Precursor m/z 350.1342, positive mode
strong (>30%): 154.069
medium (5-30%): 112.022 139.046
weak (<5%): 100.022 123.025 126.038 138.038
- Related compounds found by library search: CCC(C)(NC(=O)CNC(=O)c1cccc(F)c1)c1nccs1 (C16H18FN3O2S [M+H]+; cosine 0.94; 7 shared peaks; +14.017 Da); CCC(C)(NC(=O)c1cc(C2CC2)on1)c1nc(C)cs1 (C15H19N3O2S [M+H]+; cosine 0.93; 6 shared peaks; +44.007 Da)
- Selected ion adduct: [M+H]+
- Which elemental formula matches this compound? C17H20FN3O2S
- The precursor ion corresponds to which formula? C17H21FN3O2S+
- Elucidated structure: CCC(C)(NC(=O)CNC(=O)c1cccc(F)c1)c1nc(C)cs1
- Name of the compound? 2-[(3-fluorophenyl)formamido]-N-[2-(4-methyl-1,3-thiazol-2-yl)butan-2-yl]acetamide
- Which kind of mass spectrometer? Bruker timsTOF Pro 2
- Collision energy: 40 eV
- CCS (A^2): 177.7
